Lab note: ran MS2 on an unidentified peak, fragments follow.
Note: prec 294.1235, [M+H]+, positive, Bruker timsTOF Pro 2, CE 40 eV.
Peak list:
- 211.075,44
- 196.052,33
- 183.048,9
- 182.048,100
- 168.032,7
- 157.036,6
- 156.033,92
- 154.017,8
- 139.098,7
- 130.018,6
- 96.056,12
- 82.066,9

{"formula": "C12H16ClN7", "smiles": "Cc1nc(CN2CCN(c3ncc(Cl)cn3)CC2)n[nH]1"}
